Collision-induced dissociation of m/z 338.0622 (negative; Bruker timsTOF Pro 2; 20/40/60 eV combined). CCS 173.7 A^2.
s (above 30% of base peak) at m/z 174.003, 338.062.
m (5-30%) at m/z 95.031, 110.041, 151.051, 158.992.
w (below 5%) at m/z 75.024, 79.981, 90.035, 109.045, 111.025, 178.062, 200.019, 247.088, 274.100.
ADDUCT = [M-H]-
NEUTRAL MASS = 339.0689
PRECURSOR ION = C14H13FN3O4S-
FORMULA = C14H14FN3O4S
GROUPS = ester; methoxy; sulfonamide; benzene ring; pyrazole; aryl fluoride
SMILES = c1(C(=O)OC)cc(C2CN(S(=O)(=O)c3cccc(F)c3)C2)n[nH]1
